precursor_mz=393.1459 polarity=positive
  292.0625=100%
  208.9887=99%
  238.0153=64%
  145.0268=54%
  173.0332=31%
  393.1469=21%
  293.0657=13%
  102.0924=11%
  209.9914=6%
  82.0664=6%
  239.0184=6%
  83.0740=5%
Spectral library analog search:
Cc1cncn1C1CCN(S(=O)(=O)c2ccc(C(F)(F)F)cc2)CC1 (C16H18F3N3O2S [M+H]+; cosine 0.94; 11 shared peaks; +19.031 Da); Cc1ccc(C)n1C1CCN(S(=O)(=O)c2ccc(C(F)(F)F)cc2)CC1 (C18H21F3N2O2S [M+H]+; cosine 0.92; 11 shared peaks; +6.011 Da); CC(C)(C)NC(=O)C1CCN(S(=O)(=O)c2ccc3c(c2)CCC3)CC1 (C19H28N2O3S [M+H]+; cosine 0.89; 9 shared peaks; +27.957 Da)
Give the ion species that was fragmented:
[M+H]+
Which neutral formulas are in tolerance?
C17H23F3N2O3S (+1.2 ppm), C12H18F6N6O2 (-2.3 ppm), C18H16F4N6 (+3.5 ppm), C15H22F6N2OS (+7.4 ppm); 150 CHNOPSFCl formulas within 10 ppm
Anyone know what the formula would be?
C17H23F3N2O3S
Predicted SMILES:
C1CC(N2CCOC(C)C2)CCN1S(=O)(=O)c1cccc(C(F)(F)F)c1
MS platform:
Bruker timsTOF Pro 2
Which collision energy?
40 eV
CCS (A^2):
184.8
